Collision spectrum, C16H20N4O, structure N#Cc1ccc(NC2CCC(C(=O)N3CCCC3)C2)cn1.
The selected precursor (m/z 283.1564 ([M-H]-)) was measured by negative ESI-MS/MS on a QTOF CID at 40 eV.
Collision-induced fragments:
91.0302|145 C5H3N2-,
103.0301|53 C6H3N2-,
117.0452|48 C7H5N2-,
118.0411|1000 C6H4N3-,
129.0459|43 C8H5N2-,
142.0403|47 C8H4N3-,
183.0413|56,
184.0903|22,
214.0985|46 C12H12N3O-,
281.1440|38,
283.1564|156 C16H19N4O-
